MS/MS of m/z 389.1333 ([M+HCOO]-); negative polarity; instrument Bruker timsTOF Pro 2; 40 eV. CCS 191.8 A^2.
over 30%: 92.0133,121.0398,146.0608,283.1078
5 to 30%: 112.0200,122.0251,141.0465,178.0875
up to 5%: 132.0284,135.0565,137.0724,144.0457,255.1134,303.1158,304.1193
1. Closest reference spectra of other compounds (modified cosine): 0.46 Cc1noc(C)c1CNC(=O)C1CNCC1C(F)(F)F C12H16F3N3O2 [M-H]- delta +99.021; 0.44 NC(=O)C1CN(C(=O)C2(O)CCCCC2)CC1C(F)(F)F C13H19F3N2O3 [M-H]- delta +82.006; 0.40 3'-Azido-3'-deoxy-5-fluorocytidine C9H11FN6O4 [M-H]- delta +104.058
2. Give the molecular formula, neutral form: C16H19F3N2O3
3. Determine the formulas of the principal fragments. 283.1078 C16H15N2O3-; 178.0875 C10H12NO2-; 146.0608 C9H8NO-; 141.0465 C6H6FN2O-; 122.0251 C6H4NO2-; 121.0398 C6H5N2O-; 112.0200 C5H3FNO-; 92.0133 C5H2NO-
4. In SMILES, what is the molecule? COc1ccccc1CCC(=O)N1CC(C(N)=O)C(C(F)(F)F)C1
